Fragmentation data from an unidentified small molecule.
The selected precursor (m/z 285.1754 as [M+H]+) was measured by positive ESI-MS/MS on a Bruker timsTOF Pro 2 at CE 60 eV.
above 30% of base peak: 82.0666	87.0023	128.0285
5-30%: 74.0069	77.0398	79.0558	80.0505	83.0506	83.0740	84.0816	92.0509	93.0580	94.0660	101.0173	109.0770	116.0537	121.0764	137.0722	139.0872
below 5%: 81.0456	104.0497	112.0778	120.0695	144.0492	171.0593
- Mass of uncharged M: 284.1671
- Composition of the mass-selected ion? C13H25N4OS+
- For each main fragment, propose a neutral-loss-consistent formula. 139.0872 C7H11N2O+, 128.0285 C4H6N3S+, 121.0764 C7H9N2+, 109.0770 C6H9N2+, 87.0023 C2H3N2S+, 83.0506 C5H7O+, 82.0666 C5H8N+, 80.0505 C5H6N+
- Can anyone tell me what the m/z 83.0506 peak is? C5H7O+
- Which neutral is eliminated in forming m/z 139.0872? C6H14N2S
- Anything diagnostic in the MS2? 84.0816 = tetrahydropyridinium (piperidine type)
- Chemical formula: C13H24N4OS
- What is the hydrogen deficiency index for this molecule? 4
- Structural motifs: alcohol, secondary amine, aniline nitrogen, piperidine
- Chemical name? [1-(3-methyl-1,2,4-thiadiazol-5-yl)-4-[(2-methylpropyl)amino]piperidin-4-yl]methanol
- Annotation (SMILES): Cc1nsc(N2CCC(CO)(NCC(C)C)CC2)n1
